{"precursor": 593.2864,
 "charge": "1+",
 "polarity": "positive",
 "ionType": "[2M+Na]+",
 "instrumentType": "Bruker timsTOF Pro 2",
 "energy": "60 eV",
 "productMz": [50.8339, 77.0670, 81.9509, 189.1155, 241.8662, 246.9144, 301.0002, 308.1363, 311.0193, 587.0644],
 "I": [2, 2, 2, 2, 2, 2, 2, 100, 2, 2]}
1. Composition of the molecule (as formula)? C16H19N3O2
2. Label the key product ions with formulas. 308.1363 C16H19N3NaO2+
